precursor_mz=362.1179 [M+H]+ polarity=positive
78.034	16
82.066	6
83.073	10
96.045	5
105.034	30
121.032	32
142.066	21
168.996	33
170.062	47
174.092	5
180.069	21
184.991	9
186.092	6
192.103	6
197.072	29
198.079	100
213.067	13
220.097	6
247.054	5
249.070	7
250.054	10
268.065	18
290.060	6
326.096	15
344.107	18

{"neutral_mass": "361.1096", "candidate_formulas": "C17H19N3O4S (+2.8 ppm), C18H20NO5P (+7.5 ppm), C14H21ClFN5OS (-9.2 ppm); 95 CHNOPSFCl formulas within 10 ppm", "formula": "C17H19N3O4S", "neutral_losses": "H2O (water) to 344.107", "smiles": "O=C(Nc1ccccn1)c1cccc(S(=O)(=O)N2CCCC(O)C2)c1", "name": "3-[(3-hydroxypiperidin-1-yl)sulfonyl]-N-(pyridin-2-yl)benzamide", "instrument": "Bruker timsTOF Pro 2", "collision_energy": "40 eV", "ccs": "182.4"}
